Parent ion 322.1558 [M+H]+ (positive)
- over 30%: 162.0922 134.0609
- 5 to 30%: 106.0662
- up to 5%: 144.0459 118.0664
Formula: C19H19N3O2
Fragments: 162.0922 C10H12NO+, 134.0609 C8H8NO+, 106.0662 C7H8N+
Groups: amide, pyridine
Smiles: O=C(NC1CCCOC1c1ccncc1)c1cc2ccccn2c1
Instrument: Bruker timsTOF Pro 2
Collision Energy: 40 eV
Ccs: 181.1
